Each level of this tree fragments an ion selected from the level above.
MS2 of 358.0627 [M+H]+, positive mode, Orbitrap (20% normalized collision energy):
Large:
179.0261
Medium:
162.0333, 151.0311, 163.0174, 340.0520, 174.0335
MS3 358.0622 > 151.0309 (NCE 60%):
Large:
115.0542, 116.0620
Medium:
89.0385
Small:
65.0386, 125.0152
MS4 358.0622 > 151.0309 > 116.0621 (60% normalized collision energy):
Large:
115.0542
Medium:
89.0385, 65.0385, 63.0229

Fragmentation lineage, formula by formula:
C14H17ClN3O4S+ -(C5H9N3O4S)-> C9H8Cl+ -(Cl)-> C9H8+
FORMULA: C14H16ClN3O4S
SMILES: Cn1cnc(S(=O)(=O)NCC(Cc2ccccc2Cl)C(=O)O)c1
